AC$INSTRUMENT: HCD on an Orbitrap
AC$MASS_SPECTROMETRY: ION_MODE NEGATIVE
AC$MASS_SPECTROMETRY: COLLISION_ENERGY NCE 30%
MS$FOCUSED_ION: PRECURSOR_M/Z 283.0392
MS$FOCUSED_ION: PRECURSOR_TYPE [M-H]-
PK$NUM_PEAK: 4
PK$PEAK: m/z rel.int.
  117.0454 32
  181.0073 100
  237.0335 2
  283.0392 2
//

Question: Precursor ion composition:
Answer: C11H11N2O5S-
Question: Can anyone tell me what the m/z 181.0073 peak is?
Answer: C7H5N2O2S-
Question: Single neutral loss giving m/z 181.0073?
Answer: C4H6O3
Question: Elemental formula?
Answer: C11H12N2O5S
Question: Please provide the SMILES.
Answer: C(CNS(=O)(=O)c1ccc(C#N)cc1)C(O)C(=O)O
Question: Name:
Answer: (2S)-4-(4-cyanobenzenesulfonamido)-2-hydroxybutanoic acid
